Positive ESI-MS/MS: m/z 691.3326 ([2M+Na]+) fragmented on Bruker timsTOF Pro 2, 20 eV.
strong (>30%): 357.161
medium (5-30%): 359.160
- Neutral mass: 334.1715
- Provide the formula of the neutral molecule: C18H26N2O2S
